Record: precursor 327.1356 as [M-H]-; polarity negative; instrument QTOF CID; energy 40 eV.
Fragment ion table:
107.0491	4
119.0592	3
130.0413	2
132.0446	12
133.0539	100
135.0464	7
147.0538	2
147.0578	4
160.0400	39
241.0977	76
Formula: C18H20N2O4
Smiles: COC(=O)C1CN(C(=O)c2cccn2C)CC1c1ccc(O)cc1
